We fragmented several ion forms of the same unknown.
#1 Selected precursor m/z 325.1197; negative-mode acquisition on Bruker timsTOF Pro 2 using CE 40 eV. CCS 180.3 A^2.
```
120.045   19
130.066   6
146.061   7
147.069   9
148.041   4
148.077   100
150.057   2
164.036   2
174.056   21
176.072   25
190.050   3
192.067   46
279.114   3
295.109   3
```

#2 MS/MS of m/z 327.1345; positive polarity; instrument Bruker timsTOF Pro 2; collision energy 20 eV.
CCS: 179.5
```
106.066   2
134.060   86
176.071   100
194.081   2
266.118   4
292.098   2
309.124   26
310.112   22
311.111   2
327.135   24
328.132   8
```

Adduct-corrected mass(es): 326.1270 from 325.1197 as [M-H]-; 326.1272 from 327.1345 as [M+H]+.
Molecular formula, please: C18H18N2O4
Assign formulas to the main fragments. from the [M-H]- precursor, 192.067 C10H10NO3-; 176.072 C10H10NO2-; 174.056 C10H8NO2-; 148.077 C9H10NO-; 120.045 C7H6NO-
What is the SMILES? c1ccc(COC(=O)c2cc3c([nH]c2=O)CCCC3)cc1C(N)=O
